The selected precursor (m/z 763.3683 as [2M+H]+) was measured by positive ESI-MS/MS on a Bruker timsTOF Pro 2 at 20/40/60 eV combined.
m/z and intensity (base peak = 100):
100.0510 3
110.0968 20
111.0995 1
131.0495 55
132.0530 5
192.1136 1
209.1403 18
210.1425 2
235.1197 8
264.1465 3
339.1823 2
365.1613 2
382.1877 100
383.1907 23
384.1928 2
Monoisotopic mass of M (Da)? 381.1801
What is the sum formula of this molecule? C20H23N5O3
Which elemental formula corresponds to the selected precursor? C40H47N10O6+
SMILES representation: Cn1c(C2C(C3CC3)CCN2C(=O)NCc2cc3ccccc3o2)n[nH]c1=O
